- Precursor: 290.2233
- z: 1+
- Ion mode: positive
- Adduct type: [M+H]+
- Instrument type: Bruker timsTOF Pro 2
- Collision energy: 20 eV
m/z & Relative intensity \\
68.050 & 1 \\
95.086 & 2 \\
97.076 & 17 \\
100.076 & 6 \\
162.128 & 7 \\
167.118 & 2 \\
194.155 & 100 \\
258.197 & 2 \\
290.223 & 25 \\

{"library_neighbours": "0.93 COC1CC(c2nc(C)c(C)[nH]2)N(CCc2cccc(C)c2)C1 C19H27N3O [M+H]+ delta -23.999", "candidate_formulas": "C17H27N3O (+2.1 ppm), C15H32NO2P (-3.6 ppm), C16H32ClNO (-4.2 ppm), C10H24FN9 (+7.4 ppm), C14H31N3OS (-9.5 ppm); 6 CHNOPSFCl formulas within 10 ppm", "formula": "C17H27N3O", "rdbe": "6", "smiles": "COC1CC(c2nc(C)c(C)[nH]2)N(CC2=CCCCC2)C1", "name": "2-[(2S,4R)-1-[(cyclohex-1-en-1-yl)methyl]-4-methoxypyrrolidin-2-yl]-4,5-dimethyl-1H-imidazole"}
